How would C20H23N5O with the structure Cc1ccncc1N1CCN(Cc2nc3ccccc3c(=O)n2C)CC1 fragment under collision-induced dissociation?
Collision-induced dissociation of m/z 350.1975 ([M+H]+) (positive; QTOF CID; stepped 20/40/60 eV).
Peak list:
190.134 | 100 [C11H16N3+]
350.198 | 72 [C20H24N5O+]
147.092 | 47 [C9H11N2+]
119.061 | 17 [C7H7N2+]
175.111 | 16
70.066 | 12 [C4H8N+]
92.050 | 9 [C6H6N+]
132.068 | 8 [C8H8N2+]
131.060 | 3 [C8H7N2+]
174.103 | 2 [C10H12N3+]
